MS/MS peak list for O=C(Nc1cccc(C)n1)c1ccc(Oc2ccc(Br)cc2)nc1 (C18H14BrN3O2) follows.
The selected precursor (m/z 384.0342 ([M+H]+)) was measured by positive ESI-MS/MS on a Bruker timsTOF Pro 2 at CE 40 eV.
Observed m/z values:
92.0500, int 22 C6H6N+
95.0134, int 3
141.0577, int 8 C10H7N+
169.0526, int 22 C11H7NO+
181.9607, int 3
197.0480, int 11 C12H7NO2+
219.9760, int 11 C10H7BrN+
247.9706, int 8 C11H7BrNO+
275.9659, int 100 C12H7BrNO2+
366.0240, int 11 C18H13BrN3O+
384.0338, int 3 C18H15BrN3O2+
CCS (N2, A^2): 190.2
